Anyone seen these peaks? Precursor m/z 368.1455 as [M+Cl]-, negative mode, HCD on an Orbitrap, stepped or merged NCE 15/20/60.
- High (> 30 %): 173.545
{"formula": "C19H27NO2S", "rdbe": "7"}
